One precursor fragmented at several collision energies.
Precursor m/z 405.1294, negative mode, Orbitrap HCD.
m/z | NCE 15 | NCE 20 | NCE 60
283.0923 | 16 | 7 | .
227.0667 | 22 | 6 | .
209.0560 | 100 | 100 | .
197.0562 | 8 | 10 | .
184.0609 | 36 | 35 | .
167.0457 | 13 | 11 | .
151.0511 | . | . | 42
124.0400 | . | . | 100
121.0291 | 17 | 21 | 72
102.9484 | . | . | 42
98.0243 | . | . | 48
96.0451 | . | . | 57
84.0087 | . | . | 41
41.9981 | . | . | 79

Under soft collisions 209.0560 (C9H9N2O4-) leads; under hard collisions 124.0400 (C6H6NO2-) leads.
Which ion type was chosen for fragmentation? [M-H]-. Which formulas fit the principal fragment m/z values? 283.0923 C12H15N2O6-, 227.0667 C9H11N2O5-, 209.0560 C9H9N2O4-, 197.0562 C8H9N2O4-, 184.0609 C8H10NO4-, 167.0457 C7H7N2O3-, 151.0511 C7H7N2O2-, 124.0400 C6H6NO2-. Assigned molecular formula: C19H22N2O8. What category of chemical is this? Benzenoids > Benzene and substituted derivatives > Benzoic acids and derivatives. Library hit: Bicyclomycin benzoate. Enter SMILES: C=C1CCOC2(C(O)C(C)(O)COC(=O)c3ccccc3)NC(=O)C1(O)NC2=O.
